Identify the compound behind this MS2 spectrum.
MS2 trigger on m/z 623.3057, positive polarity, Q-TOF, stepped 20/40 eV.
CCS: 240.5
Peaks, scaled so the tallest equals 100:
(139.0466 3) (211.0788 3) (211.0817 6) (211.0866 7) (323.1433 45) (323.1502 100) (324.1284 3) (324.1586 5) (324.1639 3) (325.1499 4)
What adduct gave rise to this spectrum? [2M+Na]+. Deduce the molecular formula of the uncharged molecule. C16H20N4O2. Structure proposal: Cc1noc(C)c1NC(=O)NC1CCN(c2ccccc2)C1.
